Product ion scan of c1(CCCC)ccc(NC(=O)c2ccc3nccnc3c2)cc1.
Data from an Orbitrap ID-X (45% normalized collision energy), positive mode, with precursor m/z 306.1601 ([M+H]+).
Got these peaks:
92.049 28 C6H6N+
106.065 26 C7H8N+
130.052 55 C8H6N2+
131.060 105 C8H7N2+
147.055 38
157.039 999 C9H5N2O+
250.098 105 C15H12N3O+
306.160 61 C19H20N3O+
